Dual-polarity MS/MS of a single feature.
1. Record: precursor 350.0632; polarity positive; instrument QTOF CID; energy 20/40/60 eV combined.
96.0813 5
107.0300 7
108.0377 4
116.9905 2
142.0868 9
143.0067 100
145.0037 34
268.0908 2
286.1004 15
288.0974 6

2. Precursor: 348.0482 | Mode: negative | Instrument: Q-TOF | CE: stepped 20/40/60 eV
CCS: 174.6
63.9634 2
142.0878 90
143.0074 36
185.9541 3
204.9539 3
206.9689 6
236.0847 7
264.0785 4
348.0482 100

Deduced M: 349.0559 from 350.0632 as [M+H]+, 349.0555 from 348.0482 as [M-H]-.
Composition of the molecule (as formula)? C14H17ClFNO4S
Which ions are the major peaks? from the [M+H]+ precursor, 143.0067 C7H5ClF+; 142.0868 C7H12NO2+; 108.0377 C7H5F+; 107.0300 C7H4F+; 96.0813 C6H10N+
Structure, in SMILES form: CC1CN(S(=O)(=O)Cc2c(F)cccc2Cl)CCC1C(=O)O
